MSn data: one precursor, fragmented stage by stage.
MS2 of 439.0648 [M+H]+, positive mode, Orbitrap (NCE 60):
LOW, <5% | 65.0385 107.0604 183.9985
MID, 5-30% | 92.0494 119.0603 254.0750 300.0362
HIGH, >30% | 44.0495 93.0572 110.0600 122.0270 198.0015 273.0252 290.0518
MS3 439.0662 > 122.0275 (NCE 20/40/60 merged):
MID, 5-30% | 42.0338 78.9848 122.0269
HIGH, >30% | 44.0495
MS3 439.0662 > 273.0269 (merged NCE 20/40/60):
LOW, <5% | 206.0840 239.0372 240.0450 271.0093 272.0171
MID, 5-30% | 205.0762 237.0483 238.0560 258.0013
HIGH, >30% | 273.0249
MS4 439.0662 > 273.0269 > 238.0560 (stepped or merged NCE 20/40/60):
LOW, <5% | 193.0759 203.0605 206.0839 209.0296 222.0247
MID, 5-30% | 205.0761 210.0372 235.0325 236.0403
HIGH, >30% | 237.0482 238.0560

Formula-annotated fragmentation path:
C18H20ClN4O3S2+ -(C15H12ClN3OS)-> C3H8NO2S+
{"formula": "C18H19ClN4O3S2", "smiles": "c1ccc(CN(C(=O)CN(C)S(C)(=O)=O)c2nc3c(C)cc(Cl)cc3s2)nc1"}
